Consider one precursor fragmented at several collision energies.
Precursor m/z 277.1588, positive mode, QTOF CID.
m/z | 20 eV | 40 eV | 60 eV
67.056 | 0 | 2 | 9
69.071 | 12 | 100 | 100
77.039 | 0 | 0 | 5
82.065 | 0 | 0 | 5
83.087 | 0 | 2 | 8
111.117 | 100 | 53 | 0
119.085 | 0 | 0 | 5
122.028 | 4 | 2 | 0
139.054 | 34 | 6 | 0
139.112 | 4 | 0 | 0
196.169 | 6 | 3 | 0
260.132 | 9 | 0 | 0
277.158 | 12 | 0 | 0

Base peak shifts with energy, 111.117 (C8H15+) first, then 69.071 (C5H9+) at the top of the ramp.
adduct: [M+H]+
fragments: 111.117 C8H15+; 69.071 C5H9+
formula: C12H24N2O3S
smiles: CCC1CCC(C(=O)NCC(C)S(N)(=O)=O)CC1
